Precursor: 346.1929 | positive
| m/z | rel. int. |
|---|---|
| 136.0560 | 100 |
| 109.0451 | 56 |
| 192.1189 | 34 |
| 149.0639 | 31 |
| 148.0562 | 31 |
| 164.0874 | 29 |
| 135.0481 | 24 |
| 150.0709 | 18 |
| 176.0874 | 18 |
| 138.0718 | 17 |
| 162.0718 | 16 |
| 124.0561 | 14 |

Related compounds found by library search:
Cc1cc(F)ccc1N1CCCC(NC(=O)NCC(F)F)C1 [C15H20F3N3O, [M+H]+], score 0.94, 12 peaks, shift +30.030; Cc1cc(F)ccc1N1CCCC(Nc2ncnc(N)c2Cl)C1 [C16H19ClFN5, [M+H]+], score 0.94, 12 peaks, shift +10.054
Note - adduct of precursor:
[M+H]+
Exact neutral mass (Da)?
345.1853
Possible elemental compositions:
C19H24FN3O2 (+1.1 ppm), C12H29F2N5S2 (+6.9 ppm), C13H29ClFN3O4 (+7.4 ppm), C12H29FN3O5P (+7.9 ppm); 36 CHNOPSFCl formulas within 10 ppm
From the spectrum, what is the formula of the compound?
C19H24FN3O2
Fingerprint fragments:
109.0451 = fluorobenzyl
Annotated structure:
Cc1cc(F)ccc1N1CCCC(NC(=O)Cc2c(C)noc2C)C1
Which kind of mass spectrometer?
Bruker timsTOF Pro 2
Which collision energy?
60 eV
Collision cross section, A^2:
184.8
